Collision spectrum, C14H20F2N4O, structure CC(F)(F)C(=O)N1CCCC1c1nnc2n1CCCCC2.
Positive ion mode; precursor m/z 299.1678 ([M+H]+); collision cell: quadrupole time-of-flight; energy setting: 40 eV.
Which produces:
Peak: 70.067 / 7 [C4H8N+]; Peak: 83.049 / 2 [C5H7O+]; Peak: 96.057 / 13; Peak: 134.074 / 12; Peak: 138.104 / 100;
Peak: 148.089 / 5; Peak: 162.076 / 54; Peak: 177.127 / 5; Peak: 178.135 / 4; Peak: 190.135 / 61;
Peak: 210.105 / 7; Peak: 217.146 / 4; Peak: 230.111 / 12; Peak: 279.162 / 2 [C14H20FN4O+]; Peak: 299.169 / 44 [C14H21F2N4O+]
